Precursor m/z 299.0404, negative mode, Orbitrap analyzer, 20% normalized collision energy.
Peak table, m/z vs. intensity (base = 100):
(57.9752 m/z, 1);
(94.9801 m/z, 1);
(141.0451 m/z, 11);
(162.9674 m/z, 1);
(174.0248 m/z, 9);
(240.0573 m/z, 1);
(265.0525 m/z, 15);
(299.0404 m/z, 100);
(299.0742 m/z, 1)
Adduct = [M-H]-
Candidate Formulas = C14H9FN4OS (-1.4 ppm), C8H9ClN8O3 (-3.1 ppm), C16H13ClN2S (-3.7 ppm); 30 CHNOPSFCl formulas within 5 ppm
Formula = C16H13ClN2S
Name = 1-(4-chlorobenzyl)-1H-indole-3-carbothioamide
Smiles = c1ccc2c(C(N)=S)cn(Cc3ccc(Cl)cc3)c2c1
